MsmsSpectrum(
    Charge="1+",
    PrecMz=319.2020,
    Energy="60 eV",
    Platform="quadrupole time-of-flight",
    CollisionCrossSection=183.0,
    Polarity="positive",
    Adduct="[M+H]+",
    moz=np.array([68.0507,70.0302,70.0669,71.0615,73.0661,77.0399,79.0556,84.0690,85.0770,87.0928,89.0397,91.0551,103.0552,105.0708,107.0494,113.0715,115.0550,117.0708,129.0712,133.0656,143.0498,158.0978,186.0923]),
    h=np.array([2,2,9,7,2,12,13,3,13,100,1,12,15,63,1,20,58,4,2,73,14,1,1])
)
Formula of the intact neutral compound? C18H26N2O3
Give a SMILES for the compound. CC(C)(CO)N1CCN(C(=O)C2(O)Cc3ccccc3C2)CC1
